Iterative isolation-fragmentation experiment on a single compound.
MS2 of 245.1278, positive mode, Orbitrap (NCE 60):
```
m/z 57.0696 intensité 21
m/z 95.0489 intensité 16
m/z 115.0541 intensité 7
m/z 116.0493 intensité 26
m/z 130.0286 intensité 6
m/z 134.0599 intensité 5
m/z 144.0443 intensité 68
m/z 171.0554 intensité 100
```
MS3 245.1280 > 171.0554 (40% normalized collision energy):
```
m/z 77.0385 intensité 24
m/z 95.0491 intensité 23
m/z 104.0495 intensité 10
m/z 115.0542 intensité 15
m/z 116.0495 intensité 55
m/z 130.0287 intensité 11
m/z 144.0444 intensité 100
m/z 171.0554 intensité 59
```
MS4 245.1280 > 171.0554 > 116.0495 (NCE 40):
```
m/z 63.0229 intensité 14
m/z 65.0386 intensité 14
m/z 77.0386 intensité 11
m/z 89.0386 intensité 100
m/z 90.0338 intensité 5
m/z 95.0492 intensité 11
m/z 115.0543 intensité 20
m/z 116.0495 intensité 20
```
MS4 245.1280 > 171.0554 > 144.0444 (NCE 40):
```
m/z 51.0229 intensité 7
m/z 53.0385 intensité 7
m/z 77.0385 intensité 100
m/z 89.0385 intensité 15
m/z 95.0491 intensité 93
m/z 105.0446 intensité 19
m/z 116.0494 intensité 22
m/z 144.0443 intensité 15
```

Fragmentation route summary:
C14H17N2O2+ -(C4H10O)-> C10H7N2O+ -(C2HNO)-> C8H6N+
C14H17N2O2+ -(C4H10O)-> C10H7N2O+ -(CHN)-> C9H6NO+
adduct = [M+H]+
formula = C14H16N2O2
smiles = c1(-c2c(C(=O)O)cnn2C(C)(C)C)ccccc1
